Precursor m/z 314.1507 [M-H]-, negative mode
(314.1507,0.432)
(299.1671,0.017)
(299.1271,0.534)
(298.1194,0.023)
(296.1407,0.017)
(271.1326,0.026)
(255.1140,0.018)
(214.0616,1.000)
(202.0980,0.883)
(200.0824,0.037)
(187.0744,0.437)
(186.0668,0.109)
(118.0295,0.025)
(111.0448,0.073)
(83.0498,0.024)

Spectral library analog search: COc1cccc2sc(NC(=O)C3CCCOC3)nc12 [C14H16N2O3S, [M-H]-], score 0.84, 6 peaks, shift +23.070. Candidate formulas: C17H21N3O3 (-1.0 ppm), C8H23FN7O3P (-1.4 ppm), C12H24F3N3OS (-3.9 ppm); 17 CHNOPSFCl formulas within 5 ppm. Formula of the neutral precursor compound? C17H21N3O3. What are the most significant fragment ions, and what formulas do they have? 299.1271 C16H17N3O3-; 214.0616 C11H8N3O2-; 202.0980 C11H12N3O-; 187.0744 C10H9N3O-; 186.0668 C10H8N3O-. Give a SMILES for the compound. COc1cccc(-c2cc(NC(=O)C3CCOCC3)n(C)n2)c1. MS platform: Orbitrap ID-X. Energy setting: NCE 45%.
